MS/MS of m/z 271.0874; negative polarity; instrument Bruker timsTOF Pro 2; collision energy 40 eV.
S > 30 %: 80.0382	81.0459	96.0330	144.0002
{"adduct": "[M-H]-", "neutral_mass": "272.0943", "fragments": "144.0002 C4H4N2O2S-, 96.0330 C4H4N2O-, 81.0459 C4H5N2-, 80.0382 C4H4N2-", "formula": "C10H16N4O3S", "rdbe": "5", "groups": "amide, sulfonamide, pyrazole", "smiles": "Cc1[nH]ncc1S(=O)(=O)N(C)CC(=O)NC1CC1"}
